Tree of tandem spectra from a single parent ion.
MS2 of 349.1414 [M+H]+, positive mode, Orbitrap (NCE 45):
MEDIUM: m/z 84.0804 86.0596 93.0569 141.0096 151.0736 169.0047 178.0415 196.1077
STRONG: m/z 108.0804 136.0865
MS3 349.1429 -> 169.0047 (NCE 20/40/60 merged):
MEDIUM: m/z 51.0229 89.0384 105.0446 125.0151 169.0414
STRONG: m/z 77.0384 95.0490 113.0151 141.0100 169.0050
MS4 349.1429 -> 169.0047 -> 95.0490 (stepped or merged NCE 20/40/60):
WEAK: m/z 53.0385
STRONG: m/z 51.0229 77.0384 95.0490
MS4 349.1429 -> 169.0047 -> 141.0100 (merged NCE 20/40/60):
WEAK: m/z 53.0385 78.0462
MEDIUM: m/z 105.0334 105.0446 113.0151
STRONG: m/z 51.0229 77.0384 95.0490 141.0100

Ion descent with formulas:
C17H22ClN4O2+ -(C9H16N4)-> C8H6ClO2+ -(CO)-> C7H6ClO+
1. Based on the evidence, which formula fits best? C17H21ClN4O2
2. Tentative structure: CCOc1c(Cl)cccc1CC(=O)NC1CCc2nnn(C)c2C1
